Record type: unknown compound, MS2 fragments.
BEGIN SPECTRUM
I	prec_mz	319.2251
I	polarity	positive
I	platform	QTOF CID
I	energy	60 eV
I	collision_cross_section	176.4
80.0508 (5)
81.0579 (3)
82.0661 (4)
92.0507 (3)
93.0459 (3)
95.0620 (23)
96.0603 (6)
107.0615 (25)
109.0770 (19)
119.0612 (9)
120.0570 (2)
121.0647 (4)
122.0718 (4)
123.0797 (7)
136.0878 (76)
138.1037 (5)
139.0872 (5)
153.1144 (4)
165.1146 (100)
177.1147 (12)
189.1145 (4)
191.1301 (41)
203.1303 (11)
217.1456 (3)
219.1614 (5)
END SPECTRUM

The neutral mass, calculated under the [M+H]+ assumption, is 319.2251 - 1.0073 = 318.2178 Da.
With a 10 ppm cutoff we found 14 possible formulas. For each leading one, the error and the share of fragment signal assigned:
C18H29F3O +2.4 ppm, 24%
C16H26N6O +3.2 ppm, 98%
C20H30O3 -5.3 ppm, 25%
C15H30N2O5 +7.4 ppm, 50%
C17H31FO4 -8.8 ppm, 47%
Fragments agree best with C16H26N6O, which has 7 rings plus double bonds and a +3.2 ppm error.
Working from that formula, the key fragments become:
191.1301 C10H15N4+, loss of C6H12N2O
177.1147 C9H13N4+, loss of C7H14N2O
165.1146 C8H13N4+, loss of C8H14N2O
136.0878 C7H10N3+, loss of C9H17N3O
109.0770 C6H9N2+, loss of C10H18N4O
107.0615 C6H7N2+, loss of C10H20N4O
95.0620 C5H7N2+, loss of C11H20N4O
Hit: 1-{1-[4-(dimethylamino)-6-methylpyrimidin-2-yl]piperidin-4-yl}-3-methylimidazolidin-2-one, C16H26N6O, Cc1cc(N(C)C)nc(N2CCC(N3CCN(C)C3=O)CC2)n1
